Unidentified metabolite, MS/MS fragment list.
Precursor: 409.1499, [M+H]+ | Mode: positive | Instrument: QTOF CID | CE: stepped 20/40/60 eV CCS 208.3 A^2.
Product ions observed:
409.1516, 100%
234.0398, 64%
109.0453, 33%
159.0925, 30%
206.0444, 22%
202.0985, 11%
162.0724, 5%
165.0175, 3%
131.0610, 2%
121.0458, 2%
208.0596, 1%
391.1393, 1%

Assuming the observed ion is [M+H]+, M is 409.1499 - 1.0073 = 408.1426 Da.
Elemental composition C22H21FN4OS (+1.5 ppm, RDBE 14), picked from 171 formulas within 10 ppm.
Key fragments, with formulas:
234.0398 C12H9FNOS+, loss of C10H13N3
206.0444 C11H9FNS+, loss of C11H13N3O
202.0985 C11H12N3O+, loss of C11H10FNS
109.0453 C7H6F+, loss of C15H16N4OS; fluorobenzyl
Pieces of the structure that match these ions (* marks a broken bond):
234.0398 *C(=O)c1sc(Cc2ccc(F)cc2)nc1C
206.0444 *c1sc(Cc2ccc(F)cc2)nc1C
202.0985 *C(=O)NCCCc1nc2ccccc2[nH]1
109.0453 *Cc1ccc(F)cc1
The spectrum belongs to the C22H21FN4OS compound Cc1nc(Cc2ccc(F)cc2)sc1C(=O)NCCCc1nc2ccccc2[nH]1.
